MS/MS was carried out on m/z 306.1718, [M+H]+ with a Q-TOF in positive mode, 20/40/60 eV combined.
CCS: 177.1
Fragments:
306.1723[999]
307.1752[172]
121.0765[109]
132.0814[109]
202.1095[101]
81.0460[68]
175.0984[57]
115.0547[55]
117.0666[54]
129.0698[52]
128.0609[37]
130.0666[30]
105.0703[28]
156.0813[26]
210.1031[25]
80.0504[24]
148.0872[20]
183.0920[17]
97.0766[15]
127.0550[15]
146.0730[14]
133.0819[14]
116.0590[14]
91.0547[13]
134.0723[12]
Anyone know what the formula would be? C18H19N5
Propose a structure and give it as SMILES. Cc1cc(C)n(-c2cncc(N3CCc4ccccc4C3)n2)n1
